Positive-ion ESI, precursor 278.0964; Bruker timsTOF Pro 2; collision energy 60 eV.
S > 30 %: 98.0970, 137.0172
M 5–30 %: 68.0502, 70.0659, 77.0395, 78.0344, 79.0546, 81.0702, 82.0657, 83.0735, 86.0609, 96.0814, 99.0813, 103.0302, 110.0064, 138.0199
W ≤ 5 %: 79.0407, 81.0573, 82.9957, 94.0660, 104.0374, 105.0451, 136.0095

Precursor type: [M+H]+
Interpreted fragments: 137.0172 C6H5N2S+; 98.0970 C6H12N+; 78.0344 C5H4N+
Identify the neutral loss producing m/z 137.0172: C7H11NO2
Best-fit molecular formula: C13H15N3O2S
Total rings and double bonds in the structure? 8
Substance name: 2-methyl-1-{[1,3]thiazolo[4,5-c]pyridine-2-carbonyl}piperidin-3-ol
Q: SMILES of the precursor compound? CC1C(O)CCCN1C(=O)c1nc2cnccc2s1
